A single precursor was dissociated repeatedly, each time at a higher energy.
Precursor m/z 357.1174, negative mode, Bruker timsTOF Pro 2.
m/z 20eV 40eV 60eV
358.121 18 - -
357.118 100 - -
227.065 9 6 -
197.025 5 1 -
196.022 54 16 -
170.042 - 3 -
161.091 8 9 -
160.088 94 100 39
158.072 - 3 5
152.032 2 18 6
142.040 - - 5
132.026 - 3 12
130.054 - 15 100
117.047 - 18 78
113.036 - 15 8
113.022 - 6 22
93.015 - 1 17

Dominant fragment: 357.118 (C18H15F2N4O2-) at low energy, 130.054 (C8H6N2-) at high energy.
1. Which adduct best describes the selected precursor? [M-H]-
2. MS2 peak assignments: 196.022 C9H4F2NO2-; 160.088 C9H10N3-; 152.032 C8H4F2N-; 132.026 C8H3FN-; 130.054 C8H6N2-; 113.036 C4H5N2O2-; 113.022 C6H3F2-; 93.015 C6H2F-
3. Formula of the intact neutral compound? C18H16F2N4O2
4. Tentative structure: CN(Cc1nc2ccccc2[nH]1)C(=O)CNC(=O)c1cc(F)cc(F)c1
